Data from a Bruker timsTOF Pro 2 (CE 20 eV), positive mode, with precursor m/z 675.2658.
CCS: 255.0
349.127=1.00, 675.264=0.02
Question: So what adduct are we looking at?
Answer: [2M+Na]+
Question: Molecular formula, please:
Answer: C17H18N4O3
